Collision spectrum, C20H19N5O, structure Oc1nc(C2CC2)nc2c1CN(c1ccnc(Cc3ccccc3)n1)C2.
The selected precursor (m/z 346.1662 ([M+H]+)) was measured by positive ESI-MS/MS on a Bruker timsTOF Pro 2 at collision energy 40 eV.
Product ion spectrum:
346.168(100) = C20H20N5O+
186.104(19) = C11H12N3+
133.077(15) = C8H9N2+
301.146(13)
329.142(13) = C20H17N4O+
251.130(12)
91.055(12) = C7H7+
229.109(11)
161.072(11) = C9H9N2O+
279.125(11)
318.173(10) = C19H20N5+
262.100(9)
CCS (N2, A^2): 193.2
